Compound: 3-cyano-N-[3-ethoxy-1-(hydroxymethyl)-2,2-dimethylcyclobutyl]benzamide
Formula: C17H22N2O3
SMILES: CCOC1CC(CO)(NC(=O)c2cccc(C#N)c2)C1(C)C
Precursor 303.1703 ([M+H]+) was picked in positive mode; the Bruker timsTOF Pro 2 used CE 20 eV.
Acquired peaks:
strong (>30%): 93.0704 [C7H9+] 111.0812 [C7H11O+] 130.0297 [C8H4NO+] 147.0565 [C8H7N2O+] 239.1185 [C15H15N2O+] 257.1297 [C15H17N2O2+] 303.1711 [C17H23N2O3+]
medium (5-30%): 110.0971 [C7H12N+]
